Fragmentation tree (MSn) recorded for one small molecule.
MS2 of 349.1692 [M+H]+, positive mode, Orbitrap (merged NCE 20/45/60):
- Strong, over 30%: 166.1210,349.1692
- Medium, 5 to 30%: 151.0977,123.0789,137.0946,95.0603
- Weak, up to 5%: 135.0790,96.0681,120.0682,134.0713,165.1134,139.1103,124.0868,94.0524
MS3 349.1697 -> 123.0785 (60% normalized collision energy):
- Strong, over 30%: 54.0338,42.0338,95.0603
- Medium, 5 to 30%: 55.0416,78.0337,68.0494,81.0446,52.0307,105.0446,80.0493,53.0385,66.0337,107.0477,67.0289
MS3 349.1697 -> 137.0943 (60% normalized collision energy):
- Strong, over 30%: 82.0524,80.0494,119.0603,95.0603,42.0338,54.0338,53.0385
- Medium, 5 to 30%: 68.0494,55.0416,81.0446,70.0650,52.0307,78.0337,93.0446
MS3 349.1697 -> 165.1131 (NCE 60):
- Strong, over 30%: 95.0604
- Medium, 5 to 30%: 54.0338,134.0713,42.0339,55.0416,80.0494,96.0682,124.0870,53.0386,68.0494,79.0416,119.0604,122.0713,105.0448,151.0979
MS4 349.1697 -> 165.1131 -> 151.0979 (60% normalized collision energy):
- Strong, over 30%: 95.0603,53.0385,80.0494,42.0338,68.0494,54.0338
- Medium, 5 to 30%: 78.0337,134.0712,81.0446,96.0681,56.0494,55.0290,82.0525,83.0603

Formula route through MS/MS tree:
C17H25N4O2S+ -(C11H16NO2S)-> C6H9N3+
C17H25N4O2S+ -(C10H14NO2S)-> C7H11N3+
C17H25N4O2S+ -(C9H12O2S)-> C8H13N4+ -(CH2)-> C7H11N4+
1. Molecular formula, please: C17H24N4O2S
2. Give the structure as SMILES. Cc1cc(C)c(S(=O)(=O)Nc2c(C)nc(N(C)C)nc2C)cc1C
